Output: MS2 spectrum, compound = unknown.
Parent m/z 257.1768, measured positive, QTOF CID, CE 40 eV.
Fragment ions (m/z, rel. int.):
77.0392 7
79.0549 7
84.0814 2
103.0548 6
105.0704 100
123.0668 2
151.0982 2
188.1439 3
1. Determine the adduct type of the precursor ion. [M+H]+
2. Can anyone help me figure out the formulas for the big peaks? 105.0704 C8H9+, 103.0548 C8H7+, 79.0549 C6H7+, 77.0392 C6H5+
3. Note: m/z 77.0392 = C6H5+
4. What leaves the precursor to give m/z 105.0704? C7H12N4
5. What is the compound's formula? C15H20N4
6. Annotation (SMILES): Cc1ccccc1CN1CCCCC1c1nc[nH]n1
7. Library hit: 1-[(2-methylphenyl)methyl]-2-(1H-1,2,4-triazol-3-yl)piperidine
